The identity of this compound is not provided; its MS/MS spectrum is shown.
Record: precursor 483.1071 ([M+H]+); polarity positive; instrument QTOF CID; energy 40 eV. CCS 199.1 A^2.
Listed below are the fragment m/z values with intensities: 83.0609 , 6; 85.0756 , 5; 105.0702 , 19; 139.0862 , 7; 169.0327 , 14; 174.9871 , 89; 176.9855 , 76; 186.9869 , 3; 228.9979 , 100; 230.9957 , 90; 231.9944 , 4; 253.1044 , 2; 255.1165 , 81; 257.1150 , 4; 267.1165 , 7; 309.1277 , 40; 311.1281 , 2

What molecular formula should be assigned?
C20H27BrN4O3S
Q: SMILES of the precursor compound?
Cc1ccc(S(=O)(=O)N2CCN(C(=O)CCn3nc(C)c(Br)c3C)CC2)cc1C
